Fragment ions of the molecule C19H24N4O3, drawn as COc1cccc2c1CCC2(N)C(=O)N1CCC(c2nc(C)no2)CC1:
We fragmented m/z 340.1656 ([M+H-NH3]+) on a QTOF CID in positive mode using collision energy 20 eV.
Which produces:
strong (>30%): 340.166 173.060 168.114
medium (5-30%): 145.066
weak (<5%): 312.170 112.076
Ion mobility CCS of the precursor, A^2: 189.5
